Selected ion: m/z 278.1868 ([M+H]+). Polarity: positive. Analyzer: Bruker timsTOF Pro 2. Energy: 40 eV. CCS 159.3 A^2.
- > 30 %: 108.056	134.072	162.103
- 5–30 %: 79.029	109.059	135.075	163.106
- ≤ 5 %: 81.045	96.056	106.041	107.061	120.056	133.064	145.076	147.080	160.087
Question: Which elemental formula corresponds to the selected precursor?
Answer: C15H24N3O2+
Question: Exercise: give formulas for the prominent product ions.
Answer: 162.103 C9H12N3+, 134.072 C7H8N3+, 108.056 C5H6N3+
Question: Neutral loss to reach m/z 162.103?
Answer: C6H12O2
Question: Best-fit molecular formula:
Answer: C15H23N3O2
Question: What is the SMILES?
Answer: c1cnc(N2CCC(OCC3CCCCO3)CC2)nc1
